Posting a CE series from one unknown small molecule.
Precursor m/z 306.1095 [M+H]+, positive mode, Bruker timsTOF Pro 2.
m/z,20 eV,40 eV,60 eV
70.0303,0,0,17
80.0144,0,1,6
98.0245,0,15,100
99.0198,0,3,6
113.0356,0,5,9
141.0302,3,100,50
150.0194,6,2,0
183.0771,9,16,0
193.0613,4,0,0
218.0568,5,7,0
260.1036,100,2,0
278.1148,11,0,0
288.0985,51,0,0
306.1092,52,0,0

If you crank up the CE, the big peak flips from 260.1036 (C13H14N3O3+) to 98.0245 (C4H4NO2+).
Assign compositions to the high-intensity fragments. 288.0985 C14H14N3O4+; 278.1148 C13H16N3O4+; 260.1036 C13H14N3O3+; 183.0771 C8H11N2O3+; 141.0302 C5H5N2O3+; 98.0245 C4H4NO2+; 70.0303 C3H4NO+. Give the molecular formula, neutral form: C14H15N3O5. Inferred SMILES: CC(C)N1C(=O)CC(NC(=O)c2ccc(C(=O)O)nc2)C1=O.
